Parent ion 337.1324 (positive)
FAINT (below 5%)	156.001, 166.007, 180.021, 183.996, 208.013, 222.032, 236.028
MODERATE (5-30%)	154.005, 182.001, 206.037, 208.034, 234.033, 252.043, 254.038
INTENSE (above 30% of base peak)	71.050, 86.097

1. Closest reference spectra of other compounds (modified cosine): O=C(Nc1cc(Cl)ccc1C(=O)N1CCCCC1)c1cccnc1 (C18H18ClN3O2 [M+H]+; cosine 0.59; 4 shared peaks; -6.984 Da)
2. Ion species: [M+H]+
3. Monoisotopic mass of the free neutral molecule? 336.1241
4. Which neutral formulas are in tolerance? C17H21ClN2O3 (+3.1 ppm), C13H22F5O2P (-7.8 ppm), C12H23F3O5S (+9.8 ppm); 66 CHNOPSFCl formulas within 10 ppm
5. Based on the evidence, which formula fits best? C17H21ClN2O3
6. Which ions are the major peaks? 252.043 C12H11ClNO3+, 206.037 C11H9ClNO+, 154.005 C7H5ClNO+, 86.097 C5H12N+, 71.050 C4H7O+
7. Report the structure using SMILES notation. O=C(Nc1cc(Cl)ccc1C(=O)N1CCCCC1)C1CCCO1
8. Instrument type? Bruker timsTOF Pro 2
9. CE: 40 eV
10. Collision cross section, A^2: 178.1
